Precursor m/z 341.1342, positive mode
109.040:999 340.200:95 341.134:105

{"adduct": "[M+H]+", "neutral_mass": "340.1259", "candidate_formulas": "C14H15F3N6O (+2.9 ppm), C27H16 (+5.1 ppm), C11H19F3N6OS (-7.0 ppm), C16H24ClF3S (+8.8 ppm); 68 CHNOPSFCl formulas within 10 ppm", "formula": "C14H15F3N6O", "fragments": "109.040 C5H5N2O+", "smiles": "Cn1cc(C(=O)N2CCN(c3nccc(C(F)(F)F)n3)CC2)cn1", "instrument": "Bruker timsTOF Pro 2", "collision_energy": "20 eV", "ccs": "178.9"}
